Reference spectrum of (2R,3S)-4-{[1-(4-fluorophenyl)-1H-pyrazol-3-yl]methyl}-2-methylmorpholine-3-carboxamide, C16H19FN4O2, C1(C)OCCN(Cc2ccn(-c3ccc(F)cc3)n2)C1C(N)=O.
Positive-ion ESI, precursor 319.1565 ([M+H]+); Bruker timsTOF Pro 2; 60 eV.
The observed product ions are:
- TALL: 95.0296 [C6H4F+] 135.0485 148.0564 175.0673 [C10H8FN2+]
- MEDIUM: 75.0235 101.0390 121.0454 122.0408 128.0503 134.0408 146.0429 174.0593 [C10H7FN2+]
